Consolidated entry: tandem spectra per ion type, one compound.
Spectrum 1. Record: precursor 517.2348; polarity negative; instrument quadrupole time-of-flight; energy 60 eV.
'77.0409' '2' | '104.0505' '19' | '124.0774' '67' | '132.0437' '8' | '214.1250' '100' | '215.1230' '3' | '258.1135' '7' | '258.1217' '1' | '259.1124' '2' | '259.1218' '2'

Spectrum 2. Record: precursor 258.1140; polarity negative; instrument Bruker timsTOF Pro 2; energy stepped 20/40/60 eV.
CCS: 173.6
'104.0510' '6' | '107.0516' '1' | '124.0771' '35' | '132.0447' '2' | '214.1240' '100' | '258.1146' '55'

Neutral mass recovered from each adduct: 259.1210 from 517.2348 as [2M-H]-; 259.1213 from 258.1140 as [M-H]-.
{"formula": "C15H17NO3", "fragments": "from the [M-H]- precursor, 214.1240 C14H16NO-; 124.0771 C7H10NO-; 104.0510 C7H6N-", "smiles": "O=C(O)c1cccc(CNC(=O)C2CC2C2CC2)c1"}
